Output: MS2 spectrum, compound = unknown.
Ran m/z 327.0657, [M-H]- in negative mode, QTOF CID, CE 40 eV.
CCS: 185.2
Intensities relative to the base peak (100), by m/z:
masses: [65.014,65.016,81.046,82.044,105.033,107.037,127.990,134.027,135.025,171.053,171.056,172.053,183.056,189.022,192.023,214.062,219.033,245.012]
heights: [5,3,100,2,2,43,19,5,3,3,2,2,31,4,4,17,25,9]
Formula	C16H13ClN4O2
Smiles	Cn1cc(C(=O)Nc2ccc(Oc3ccc(Cl)cn3)cc2)cn1
